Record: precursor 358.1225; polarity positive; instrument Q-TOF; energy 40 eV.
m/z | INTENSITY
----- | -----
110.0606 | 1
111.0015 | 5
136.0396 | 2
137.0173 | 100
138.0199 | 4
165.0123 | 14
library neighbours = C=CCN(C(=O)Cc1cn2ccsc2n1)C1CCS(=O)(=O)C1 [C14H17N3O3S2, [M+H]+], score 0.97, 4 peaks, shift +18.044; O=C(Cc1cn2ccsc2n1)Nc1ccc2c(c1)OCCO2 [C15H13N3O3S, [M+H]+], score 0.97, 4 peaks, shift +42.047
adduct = [M+H]+
formula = C18H19N3O3S
fragments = 165.0123 C7H5N2OS+, 137.0173 C6H5N2S+
name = 2-{imidazo[2,1-b][1,3]thiazol-6-yl}-N-{3-[(oxolan-2-yl)methoxy]phenyl}acetamide
smiles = O=C(Cc1cn2ccsc2n1)Nc1cccc(OCC2CCCO2)c1
